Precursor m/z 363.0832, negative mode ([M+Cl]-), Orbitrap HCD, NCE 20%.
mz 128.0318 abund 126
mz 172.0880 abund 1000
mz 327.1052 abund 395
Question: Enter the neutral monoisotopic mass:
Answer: 328.1136
Question: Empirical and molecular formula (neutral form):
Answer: C17H14F2N4O
Question: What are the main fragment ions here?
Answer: 327.1052 C17H13F2N4O-, 172.0880 C10H10N3-, 128.0318 C6H4F2N-
Question: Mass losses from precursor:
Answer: ClH (hydrogen chloride) to 327.1052
Question: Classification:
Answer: Pyrazoles
Question: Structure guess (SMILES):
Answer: Cc1cc(NC(=O)Nc2ccc(F)c(F)c2)n(-c2ccccc2)n1
